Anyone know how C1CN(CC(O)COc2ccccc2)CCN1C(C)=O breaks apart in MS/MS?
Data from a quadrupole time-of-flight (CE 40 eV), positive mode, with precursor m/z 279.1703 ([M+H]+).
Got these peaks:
**intense** 99.0925 [C5H11N2+],105.0706 [C8H9+],112.0763 [C6H10NO+],125.1083 [C7H13N2+]
**moderate** 70.0652 [C4H8N+],100.0761 [C5H10NO+],107.0500 [C7H7O+],237.1604 [C13H21N2O2+]
CCS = 167.4
